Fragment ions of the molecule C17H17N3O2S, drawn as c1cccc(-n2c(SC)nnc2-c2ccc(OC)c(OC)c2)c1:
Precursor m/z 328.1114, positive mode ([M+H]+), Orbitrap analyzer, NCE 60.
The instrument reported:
[117.044, 6];
[118.052, 12];
[148.039, 5];
[150.037, 14];
[163.062, 7];
[195.034, 5];
[224.070, 8];
[240.102, 8];
[254.074, 8] C14H12N3S+;
[284.085, 17] C15H14N3OS+;
[298.064, 6] C15H12N3O2S+;
[312.080, 100] C16H14N3O2S+
